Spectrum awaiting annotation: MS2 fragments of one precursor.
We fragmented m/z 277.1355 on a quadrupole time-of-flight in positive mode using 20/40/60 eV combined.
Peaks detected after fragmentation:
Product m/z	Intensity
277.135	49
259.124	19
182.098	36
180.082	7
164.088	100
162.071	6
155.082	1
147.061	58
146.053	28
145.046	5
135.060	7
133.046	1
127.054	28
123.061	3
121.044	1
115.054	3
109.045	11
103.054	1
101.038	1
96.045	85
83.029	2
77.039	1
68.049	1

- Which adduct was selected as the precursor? [M+H]+
- What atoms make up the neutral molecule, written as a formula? C15H17FN2O2
- In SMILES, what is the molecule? Cc1oncc1CN1CC(O)CC1c1ccc(F)cc1
